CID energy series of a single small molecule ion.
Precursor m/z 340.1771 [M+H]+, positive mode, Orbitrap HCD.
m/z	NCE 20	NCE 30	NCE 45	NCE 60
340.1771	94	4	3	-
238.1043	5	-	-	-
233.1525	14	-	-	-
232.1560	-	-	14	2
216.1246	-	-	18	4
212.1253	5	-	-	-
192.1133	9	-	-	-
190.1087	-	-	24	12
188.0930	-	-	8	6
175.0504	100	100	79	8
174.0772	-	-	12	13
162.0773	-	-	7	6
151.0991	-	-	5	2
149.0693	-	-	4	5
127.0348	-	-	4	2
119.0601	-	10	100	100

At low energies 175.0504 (C9H7N2O2+) dominates the spectrum; 119.0601 (C7H7N2+) does so at high energies.
1. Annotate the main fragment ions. 175.0504 C9H7N2O2+; 119.0601 C7H7N2+
2. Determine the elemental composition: C18H21N5O2
3. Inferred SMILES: Cn1cc(-c2ccc(C(=O)N3CCC(c4ccnn4C)CC3)o2)cn1
